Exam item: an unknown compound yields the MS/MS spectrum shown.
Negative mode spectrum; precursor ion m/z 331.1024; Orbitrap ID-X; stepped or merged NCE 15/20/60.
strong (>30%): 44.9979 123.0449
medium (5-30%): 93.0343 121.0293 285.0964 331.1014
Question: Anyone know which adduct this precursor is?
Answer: [M+HCOO]-
Question: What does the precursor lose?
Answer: CH2O2 (formic acid from the adduct) to 285.0964
Question: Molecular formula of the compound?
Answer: C13H18O7
Question: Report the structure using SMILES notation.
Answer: OCc1ccccc1OC1OC(CO)C(O)C(O)C1O
Question: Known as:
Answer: salicin
Question: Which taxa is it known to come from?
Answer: Salix alba, Salix myrsinifolia, Salix caprea, Salix viminalis, among others
